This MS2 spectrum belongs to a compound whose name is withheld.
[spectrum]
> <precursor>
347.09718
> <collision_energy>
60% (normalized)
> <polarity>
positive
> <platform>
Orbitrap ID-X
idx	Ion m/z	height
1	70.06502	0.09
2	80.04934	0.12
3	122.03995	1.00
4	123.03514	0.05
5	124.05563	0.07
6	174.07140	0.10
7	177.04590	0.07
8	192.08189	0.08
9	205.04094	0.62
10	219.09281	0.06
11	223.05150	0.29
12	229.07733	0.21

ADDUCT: [M+H]+
FORMULA: C16H15FN4O2S
SMILES: CCCOc1cn(-c2ccc(F)cc2)nc1C(=O)Nc1nccs1
